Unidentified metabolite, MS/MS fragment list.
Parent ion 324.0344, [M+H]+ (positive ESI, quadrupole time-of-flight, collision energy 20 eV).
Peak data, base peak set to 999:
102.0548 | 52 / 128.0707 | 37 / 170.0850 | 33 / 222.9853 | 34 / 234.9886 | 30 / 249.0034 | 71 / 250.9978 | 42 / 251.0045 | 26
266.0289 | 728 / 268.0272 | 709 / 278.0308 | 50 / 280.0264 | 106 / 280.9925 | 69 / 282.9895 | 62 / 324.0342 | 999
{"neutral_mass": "323.0269", "precursor_ion": "C13H15BrN3O2+", "fragments": "280.9925 C11H10BrN2O2+, 266.0289 C11H13BrN3+, 249.0034 C11H10BrN2+", "formula": "C13H14BrN3O2", "rdbe": "8", "groups": "amide; alcohol; aniline nitrogen; nitrile; benzene ring; piperazine; aryl bromide", "smiles": "O=C(CO)N1CCN(c2ccc(Br)cc2C#N)CC1"}
